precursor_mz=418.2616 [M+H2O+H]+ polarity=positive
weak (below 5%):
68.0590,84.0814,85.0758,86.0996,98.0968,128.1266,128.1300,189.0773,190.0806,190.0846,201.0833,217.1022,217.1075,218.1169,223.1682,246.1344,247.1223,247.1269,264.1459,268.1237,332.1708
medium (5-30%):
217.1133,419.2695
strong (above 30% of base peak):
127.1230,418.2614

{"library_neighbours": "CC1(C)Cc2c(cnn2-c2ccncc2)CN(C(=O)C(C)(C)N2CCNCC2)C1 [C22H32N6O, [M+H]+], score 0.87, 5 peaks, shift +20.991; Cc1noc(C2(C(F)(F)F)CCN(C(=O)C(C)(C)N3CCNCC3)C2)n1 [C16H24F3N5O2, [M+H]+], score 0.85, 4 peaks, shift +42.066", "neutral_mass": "399.2434", "candidate_formulas": "C22H30FN5O (+0.8 ppm), C22H38FNS2 (+2.0 ppm), C16H35ClFN5O3 (+6.3 ppm); 43 CHNOPSFCl formulas within 10 ppm", "formula": "C22H30FN5O", "fragments": "217.1133 C13H14FN2+, 127.1230 C7H15N2+, 84.0814 C5H10N+", "smiles": "CC1(C)CN(C(=O)C(C)(C)N2CCNCC2)C1c1nccn1-c1ccc(F)cc1", "instrument": "Bruker timsTOF Pro 2", "collision_energy": "20/40/60 eV combined", "ccs": "198.9"}
